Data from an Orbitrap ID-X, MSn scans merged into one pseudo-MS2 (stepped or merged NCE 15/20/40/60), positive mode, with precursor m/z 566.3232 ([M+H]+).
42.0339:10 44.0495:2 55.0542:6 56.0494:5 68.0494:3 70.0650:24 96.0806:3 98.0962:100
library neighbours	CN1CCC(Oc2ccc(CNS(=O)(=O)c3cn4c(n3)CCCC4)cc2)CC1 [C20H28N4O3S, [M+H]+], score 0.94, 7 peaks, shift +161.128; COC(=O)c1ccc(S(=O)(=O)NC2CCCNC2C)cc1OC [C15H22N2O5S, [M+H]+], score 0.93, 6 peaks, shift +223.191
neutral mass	565.3165
formula	C33H39N7O2
precursor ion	C33H40N7O2+
fragments	98.0962 C6H12N+; 70.0650 C4H8N+; 68.0494 C4H6N+; 56.0494 C3H6N+; 55.0542 C4H7+; 42.0339 C2H4N+
diagnostic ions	70.0650 = pyrrolinium (proline/pyrrolidine immonium)
smiles	C=CC(=O)N1CCN(c2nc(OCC3CCCN3C)nc3c2CCN(c2cccc4cccc(C)c24)C3)CC1CC#N
